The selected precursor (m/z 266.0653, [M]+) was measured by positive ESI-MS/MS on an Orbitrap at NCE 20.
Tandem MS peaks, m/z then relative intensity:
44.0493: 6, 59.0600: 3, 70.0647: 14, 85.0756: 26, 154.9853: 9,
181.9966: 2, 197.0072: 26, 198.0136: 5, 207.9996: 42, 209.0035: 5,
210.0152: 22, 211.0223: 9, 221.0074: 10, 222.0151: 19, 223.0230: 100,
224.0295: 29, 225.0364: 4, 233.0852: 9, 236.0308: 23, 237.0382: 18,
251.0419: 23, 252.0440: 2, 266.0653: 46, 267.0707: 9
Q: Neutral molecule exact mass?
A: 266.0660
Q: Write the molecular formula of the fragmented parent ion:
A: C11H14N4S2+
Q: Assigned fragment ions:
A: 251.0419 C10H11N4S2+, 236.0308 C10H10N3S2+, 223.0230 C9H9N3S2+, 222.0151 C9H8N3S2+, 210.0152 C8H8N3S2+, 207.9996 C8H6N3S2+, 197.0072 C7H7N3S2+, 85.0756 C4H9N2+
Q: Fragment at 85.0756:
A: C4H9N2+
Q: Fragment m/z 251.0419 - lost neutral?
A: CH3
Q: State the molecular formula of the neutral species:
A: C11H14N4S2
Q: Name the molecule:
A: ZERENEX ZXG007313
Q: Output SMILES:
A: c1csc(C2=NN=C(N3CCNCC3)SC2)c1
